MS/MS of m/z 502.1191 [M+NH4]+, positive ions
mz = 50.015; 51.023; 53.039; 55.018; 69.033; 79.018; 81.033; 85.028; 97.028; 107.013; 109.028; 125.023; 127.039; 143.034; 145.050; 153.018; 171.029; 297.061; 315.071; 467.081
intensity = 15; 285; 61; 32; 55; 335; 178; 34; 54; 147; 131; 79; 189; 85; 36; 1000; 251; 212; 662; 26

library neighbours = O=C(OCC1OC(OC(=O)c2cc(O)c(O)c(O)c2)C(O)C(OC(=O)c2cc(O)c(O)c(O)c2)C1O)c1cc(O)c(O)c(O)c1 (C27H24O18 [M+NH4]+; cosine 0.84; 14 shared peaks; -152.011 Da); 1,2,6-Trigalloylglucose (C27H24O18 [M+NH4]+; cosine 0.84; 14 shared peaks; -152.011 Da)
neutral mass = 484.0853
candidate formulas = C20H20O14 (-0.1 ppm), C21H16N4O10 (-2.8 ppm), C15H20ClF2N6O6P (+2.9 ppm); 254 CHNOPSFCl formulas within 5 ppm
formula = C20H20O14
fragments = 315.071 C13H15O9+, 171.029 C7H7O5+, 153.018 C7H5O4+, 79.018 C5H3O+, 51.023 C4H3+
np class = Shikimates and Phenylpropanoids / Phenolic acids (C6-C1) / Gallotannins
smiles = O=C(OCC1OC(OC(=O)c2cc(O)c(O)c(O)c2)C(O)C(O)C1O)c1cc(O)c(O)c(O)c1
reported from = Phyllanthus emblica, Terminalia chebula, Vachellia tortilis and 5 more
instrument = Orbitrap ID-X, MSn scans merged into one pseudo-MS2
collision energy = stepped or merged NCE 15/20/40/60
